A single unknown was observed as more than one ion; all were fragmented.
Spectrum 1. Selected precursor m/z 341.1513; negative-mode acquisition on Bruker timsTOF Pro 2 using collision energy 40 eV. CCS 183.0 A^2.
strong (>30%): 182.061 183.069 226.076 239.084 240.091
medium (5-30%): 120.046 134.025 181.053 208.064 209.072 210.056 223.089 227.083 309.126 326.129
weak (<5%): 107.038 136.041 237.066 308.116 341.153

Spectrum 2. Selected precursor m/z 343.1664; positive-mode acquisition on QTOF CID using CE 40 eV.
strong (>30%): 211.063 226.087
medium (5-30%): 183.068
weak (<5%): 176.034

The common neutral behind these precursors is 342.1586 from 341.1513 as [M-H]-, 342.1591 from 343.1664 as [M+H]+.
- What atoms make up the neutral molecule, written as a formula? C19H22N2O4
- Main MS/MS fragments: from the [M+H]+ precursor, 226.087 C14H12NO2+, 211.063 C13H9NO2+, 183.068 C12H9NO+
- Annotation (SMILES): COc1ccccc1Nc1ccccc1C(=O)NCC1(O)CCOC1
